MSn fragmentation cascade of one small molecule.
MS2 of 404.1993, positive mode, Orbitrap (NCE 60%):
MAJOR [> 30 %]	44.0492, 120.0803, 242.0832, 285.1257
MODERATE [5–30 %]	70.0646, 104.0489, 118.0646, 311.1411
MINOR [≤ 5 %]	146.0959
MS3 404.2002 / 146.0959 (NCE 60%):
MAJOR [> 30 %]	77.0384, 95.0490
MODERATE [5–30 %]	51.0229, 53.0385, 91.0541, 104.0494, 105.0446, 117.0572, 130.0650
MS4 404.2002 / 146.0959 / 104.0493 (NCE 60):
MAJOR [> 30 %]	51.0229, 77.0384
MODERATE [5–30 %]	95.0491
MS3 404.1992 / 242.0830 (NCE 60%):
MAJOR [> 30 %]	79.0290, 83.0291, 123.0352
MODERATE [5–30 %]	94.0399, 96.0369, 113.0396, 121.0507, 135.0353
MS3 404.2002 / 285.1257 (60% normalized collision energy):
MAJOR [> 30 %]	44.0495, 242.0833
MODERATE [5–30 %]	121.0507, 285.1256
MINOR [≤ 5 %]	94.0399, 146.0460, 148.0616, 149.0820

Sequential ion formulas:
C22H23FN7+, minus C12H11FN6 gives C10H12N+, minus C3H6 gives C7H6N+
C22H23FN7+, minus C10H14N2 gives C12H9FN5+
C22H23FN7+, minus C8H9N gives C14H14FN6+
What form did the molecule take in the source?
[M+H]+
Which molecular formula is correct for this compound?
C22H22FN7
Enter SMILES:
Cn1ncc2c(N3CCN(c4ccccc4)CC3)nc(Nc3cccc(F)c3)nc21
